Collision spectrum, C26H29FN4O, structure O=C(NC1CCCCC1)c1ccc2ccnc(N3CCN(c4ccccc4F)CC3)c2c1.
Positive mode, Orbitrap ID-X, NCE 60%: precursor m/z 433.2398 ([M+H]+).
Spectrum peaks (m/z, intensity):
# dominant
214.097 [C12H12N3O+]; 296.176 [C18H22N3O+]
# intermediate
322.191 [C20H24N3O+]; 240.113 [C14H14N3O+]; 147.092 [C9H11N2+]; 138.071 [C8H9FN+]; 294.160 [C18H20N3O+]; 171.092 [C11H11N2+]
# minor
169.076 [C11H9N2+]; 197.071 [C12H9N2O+]; 199.086 [C12H11N2O+]; 122.040 [C7H5FN+]; 121.028; 164.087 [C10H11FN+]
